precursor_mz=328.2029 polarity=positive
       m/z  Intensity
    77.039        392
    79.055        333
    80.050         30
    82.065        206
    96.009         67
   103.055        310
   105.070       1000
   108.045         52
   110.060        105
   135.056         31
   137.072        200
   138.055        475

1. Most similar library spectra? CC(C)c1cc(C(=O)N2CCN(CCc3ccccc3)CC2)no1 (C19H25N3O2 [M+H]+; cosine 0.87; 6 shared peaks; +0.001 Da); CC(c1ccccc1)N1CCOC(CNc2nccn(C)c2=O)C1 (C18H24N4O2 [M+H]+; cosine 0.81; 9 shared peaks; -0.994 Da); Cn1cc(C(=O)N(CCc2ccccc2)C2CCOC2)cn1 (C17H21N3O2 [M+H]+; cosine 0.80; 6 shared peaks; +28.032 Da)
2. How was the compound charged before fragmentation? [M+H]+
3. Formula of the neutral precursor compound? C19H25N3O2
4. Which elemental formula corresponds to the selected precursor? C19H26N3O2+
5. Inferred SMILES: c1(C(C)C)ocnc1C(=O)N1CCN(CCc2ccccc2)CC1
6. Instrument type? Bruker timsTOF Pro 2
7. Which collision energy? 60 eV
8. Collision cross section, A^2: 184.1
